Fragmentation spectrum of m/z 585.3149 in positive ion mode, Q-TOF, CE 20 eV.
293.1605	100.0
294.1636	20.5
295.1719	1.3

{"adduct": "[2M+H]+", "neutral_mass": "292.1535", "formula": "C14H20N4O3", "fragments": "293.1605 C14H21N4O3+"}
